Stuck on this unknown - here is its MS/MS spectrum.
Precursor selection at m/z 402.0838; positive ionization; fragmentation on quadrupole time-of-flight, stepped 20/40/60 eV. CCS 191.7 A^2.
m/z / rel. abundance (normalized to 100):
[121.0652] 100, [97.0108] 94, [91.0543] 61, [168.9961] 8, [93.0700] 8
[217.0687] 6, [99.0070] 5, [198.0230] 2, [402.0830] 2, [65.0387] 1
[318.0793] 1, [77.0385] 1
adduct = [M+H]+
formula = C20H19NO4S2
smiles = O=C(c1ccc(C(=O)OC)s1)N(Cc1cccs1)Cc1ccccc1OC
